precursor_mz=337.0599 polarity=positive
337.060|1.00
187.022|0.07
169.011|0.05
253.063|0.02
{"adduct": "[M+H]+", "neutral_mass": "336.0526", "formula": "C16H9ClN6O", "instrument": "Orbitrap ID-X", "collision_energy": "20% (normalized)"}
